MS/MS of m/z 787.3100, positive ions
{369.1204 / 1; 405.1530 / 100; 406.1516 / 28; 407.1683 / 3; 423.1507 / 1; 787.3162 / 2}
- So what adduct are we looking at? [2M+Na]+
- What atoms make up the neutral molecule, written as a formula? C18H21F3N4O2
- Instrument: Bruker timsTOF Pro 2
- Collision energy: 20 eV
- Collision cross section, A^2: 282.5
